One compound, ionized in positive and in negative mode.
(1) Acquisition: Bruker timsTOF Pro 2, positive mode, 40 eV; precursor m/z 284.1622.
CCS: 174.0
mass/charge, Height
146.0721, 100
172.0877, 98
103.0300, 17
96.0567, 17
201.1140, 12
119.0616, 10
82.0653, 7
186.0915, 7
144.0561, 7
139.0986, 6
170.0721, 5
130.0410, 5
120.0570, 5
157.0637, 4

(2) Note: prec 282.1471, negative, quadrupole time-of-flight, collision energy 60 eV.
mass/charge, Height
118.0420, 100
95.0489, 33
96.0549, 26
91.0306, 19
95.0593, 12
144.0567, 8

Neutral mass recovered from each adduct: 283.1549 from 284.1622 as [M+H]+, 283.1544 from 282.1471 as [M-H]-.
Q: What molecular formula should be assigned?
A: C14H17N7
Q: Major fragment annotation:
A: from the [M-H]- precursor, 144.0567 C8H6N3-, 118.0420 C6H4N3-, 96.0549 C4H6N3-, 95.0489 C4H5N3-, 91.0306 C5H3N2-
Q: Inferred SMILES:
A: Cc1nc(CN2CCN(c3ccc(C#N)cn3)CC2)n[nH]1
Q: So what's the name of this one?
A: 6-{4-[(5-methyl-1H-1,2,4-triazol-3-yl)methyl]piperazin-1-yl}pyridine-3-carbonitrile
